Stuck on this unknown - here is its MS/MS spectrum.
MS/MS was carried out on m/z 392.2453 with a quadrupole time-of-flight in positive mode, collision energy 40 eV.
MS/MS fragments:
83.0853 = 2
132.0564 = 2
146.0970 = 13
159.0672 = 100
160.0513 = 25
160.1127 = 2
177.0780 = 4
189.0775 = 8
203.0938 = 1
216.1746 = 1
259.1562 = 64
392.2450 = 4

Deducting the [M+H]+ adduct from the precursor gives 392.2453 - 1.0073 = 391.2380 Da.
33 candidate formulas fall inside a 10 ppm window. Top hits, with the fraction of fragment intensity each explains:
C20H30FN5O2 -0.8 ppm, 100%
C23H29N5O +2.1 ppm, 100%
C21H34N3O2P -2.1 ppm, 51%
C20H33N5OS -6.5 ppm, 100%
C17H33F4NO4 +8.8 ppm, 90%
Coverage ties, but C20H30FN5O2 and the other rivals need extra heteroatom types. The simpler C23H29N5O is right (+2.1 ppm; RDBE 12).
Which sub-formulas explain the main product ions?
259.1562 C14H19N4O+, loss of C9H11N
189.0775 C9H9N4O+, loss of C14H21N
160.0513 C8H6N3O+, loss of C15H24N2
159.0672 C8H7N4+, loss of C15H23NO
146.0970 C10H12N+, loss of C13H18N4O
Substructures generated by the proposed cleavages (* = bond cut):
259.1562 *CC(NC(=O)c1ccnc2c1ncn2C)C(C)(C)C
189.0775 *C(*)NC(=O)c1ccnc2c1ncn2C
160.0513 *C(=O)c1ccnc2c1ncn2C
146.0970 *CN1CCc2ccccc2C1
Confirmed: Cn1cnc2c(C(=O)NC(CN3CCc4ccccc4C3)C(C)(C)C)ccnc21 (C23H29N5O).
